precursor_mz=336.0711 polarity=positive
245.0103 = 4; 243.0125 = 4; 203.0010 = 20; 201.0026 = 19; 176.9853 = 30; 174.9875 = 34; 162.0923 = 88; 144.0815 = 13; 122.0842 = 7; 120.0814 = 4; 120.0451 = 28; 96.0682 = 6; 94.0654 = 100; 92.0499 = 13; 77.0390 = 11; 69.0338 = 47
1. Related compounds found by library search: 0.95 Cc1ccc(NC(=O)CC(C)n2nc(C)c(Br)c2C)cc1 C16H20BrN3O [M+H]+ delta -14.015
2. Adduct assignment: [M+H]+
3. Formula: C15H18BrN3O
4. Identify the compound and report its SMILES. Cc1nn(C(C)CC(=O)Nc2ccccc2)c(C)c1Br
5. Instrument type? Bruker timsTOF Pro 2
6. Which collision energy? 40 eV
7. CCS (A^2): 172.7
